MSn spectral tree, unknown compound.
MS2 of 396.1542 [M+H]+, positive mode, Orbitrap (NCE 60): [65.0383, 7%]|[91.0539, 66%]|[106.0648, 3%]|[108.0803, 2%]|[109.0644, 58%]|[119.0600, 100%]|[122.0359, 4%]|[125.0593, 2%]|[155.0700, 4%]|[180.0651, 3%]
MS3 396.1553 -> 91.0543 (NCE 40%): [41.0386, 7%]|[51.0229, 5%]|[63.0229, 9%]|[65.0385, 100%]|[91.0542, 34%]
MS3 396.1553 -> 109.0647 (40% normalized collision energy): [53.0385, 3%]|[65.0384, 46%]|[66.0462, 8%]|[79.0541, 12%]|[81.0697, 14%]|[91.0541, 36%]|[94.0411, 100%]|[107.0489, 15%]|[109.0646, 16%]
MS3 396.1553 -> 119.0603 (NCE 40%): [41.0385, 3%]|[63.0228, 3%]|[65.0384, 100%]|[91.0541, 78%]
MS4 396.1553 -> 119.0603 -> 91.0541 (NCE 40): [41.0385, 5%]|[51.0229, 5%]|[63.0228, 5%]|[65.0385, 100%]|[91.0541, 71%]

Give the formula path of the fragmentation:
C21H22N3O5+ -(C14H15N3O5)-> C7H7+
C21H22N3O5+ -(C14H13N3O4)-> C7H9O+
What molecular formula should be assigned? C21H21N3O5. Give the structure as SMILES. COc1cc(NC(=O)c2nn(-c3ccc(C)cc3)c(=O)cc2OC)cc(OC)c1.
